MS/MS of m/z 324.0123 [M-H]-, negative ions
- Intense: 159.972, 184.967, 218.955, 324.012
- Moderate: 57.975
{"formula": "C14H13Cl2N3S", "fragments": "218.955 C7H5Cl2N2S-, 159.972 C6H4Cl2N-, 57.975 CNS-", "groups": "aniline nitrogen, benzene ring, pyridine, aryl chloride", "smiles": "S=C(NCCc1ccccn1)Nc1ccc(Cl)c(Cl)c1", "instrument": "Orbitrap ID-X", "collision_energy": "NCE 15%"}
